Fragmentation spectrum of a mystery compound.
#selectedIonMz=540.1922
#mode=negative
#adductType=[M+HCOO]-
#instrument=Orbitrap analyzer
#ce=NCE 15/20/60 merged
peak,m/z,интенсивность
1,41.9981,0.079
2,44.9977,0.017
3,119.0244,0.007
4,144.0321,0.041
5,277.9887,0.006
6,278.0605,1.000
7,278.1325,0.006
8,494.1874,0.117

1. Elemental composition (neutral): C25H29N5O4S
2. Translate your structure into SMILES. O=C(NCCCN1CCCc2ccccc21)c1nnc(-c2ccc(S(=O)(=O)N3CCCC3)cc2)o1
